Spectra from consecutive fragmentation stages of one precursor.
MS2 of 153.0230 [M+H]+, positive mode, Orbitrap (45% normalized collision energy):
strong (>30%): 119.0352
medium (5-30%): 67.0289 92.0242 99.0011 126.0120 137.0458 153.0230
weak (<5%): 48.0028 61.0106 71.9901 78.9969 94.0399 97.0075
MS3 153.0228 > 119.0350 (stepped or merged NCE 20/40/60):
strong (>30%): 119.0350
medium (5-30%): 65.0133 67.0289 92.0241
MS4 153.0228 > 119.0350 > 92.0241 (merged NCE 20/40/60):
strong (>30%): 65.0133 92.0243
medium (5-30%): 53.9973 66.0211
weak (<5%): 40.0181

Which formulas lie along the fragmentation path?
C5H5N4S+ -(H2S)-> C5H3N4+ -(CHN)-> C4H2N3+
Q: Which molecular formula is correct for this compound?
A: C5H4N4S
Q: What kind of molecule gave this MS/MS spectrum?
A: Organoheterocyclic compounds > Imidazopyrimidines > Purines and purine derivatives
Q: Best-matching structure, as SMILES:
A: Sc1ncnc2nc[nH]c12
Q: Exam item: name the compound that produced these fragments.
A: mercaptopurine
